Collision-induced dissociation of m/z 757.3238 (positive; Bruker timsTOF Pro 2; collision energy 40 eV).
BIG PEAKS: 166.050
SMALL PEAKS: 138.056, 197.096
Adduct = [2M+H]+
Formula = C22H22N2O4
Name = 2-(4-hydroxy-6-methyl-2-oxo-1,2-dihydropyridin-1-yl)-N-({4'-methoxy-[1,1'-biphenyl]-4-yl}methyl)acetamide
Smiles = COc1ccc(-c2ccc(CNC(=O)Cn3c(C)cc(O)cc3=O)cc2)cc1
